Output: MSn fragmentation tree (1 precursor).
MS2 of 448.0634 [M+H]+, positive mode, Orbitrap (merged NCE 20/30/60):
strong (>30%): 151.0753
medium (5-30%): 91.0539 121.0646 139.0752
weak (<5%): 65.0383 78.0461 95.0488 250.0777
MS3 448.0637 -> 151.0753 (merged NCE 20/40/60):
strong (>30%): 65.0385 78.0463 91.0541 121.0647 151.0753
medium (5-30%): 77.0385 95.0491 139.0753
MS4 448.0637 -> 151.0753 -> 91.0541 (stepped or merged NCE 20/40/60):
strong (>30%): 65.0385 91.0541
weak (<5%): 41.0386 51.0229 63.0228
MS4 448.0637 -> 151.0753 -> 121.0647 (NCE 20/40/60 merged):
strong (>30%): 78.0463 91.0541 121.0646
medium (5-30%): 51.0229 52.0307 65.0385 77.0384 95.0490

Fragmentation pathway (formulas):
C19H18N3O6S2+ -(C10H7N3O4S2)-> C9H11O2+ -(C2H4O2)-> C7H7+
C19H18N3O6S2+ -(C10H7N3O4S2)-> C9H11O2+ -(CH2O)-> C8H9O+
Which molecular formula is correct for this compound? C19H17N3O6S2
Give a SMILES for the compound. COc1ccc(CN(c2nccs2)S(=O)(=O)c2ccc3[nH]c(=O)oc3c2)c(OC)c1
